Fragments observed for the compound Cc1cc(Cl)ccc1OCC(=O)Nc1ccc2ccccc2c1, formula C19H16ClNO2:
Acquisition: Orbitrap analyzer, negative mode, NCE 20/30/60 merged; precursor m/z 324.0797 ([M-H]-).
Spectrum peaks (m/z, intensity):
ProductMz,rel_int,annotation
141.011,999,C7H6ClO-
143.050,141,
266.074,362,C17H13ClN-
324.079,425,C19H15ClNO2-
